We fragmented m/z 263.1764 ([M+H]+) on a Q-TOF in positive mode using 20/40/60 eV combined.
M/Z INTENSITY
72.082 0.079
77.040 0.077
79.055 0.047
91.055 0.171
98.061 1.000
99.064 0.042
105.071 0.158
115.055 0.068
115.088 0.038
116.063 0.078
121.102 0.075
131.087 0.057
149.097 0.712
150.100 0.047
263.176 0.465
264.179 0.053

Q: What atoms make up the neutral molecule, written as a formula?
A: C15H22N2O2
Q: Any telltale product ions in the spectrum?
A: 91.055 = benzyl/tropylium, 77.040 = phenyl
Q: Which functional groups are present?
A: phenol, urea, benzene ring, pyrrolidine
Q: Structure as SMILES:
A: Cc1cc(CCNC(=O)N2CCCC2)cc(C)c1O
Q: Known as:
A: N-[2-(4-hydroxy-3,5-dimethylphenyl)ethyl]pyrrolidine-1-carboxamide
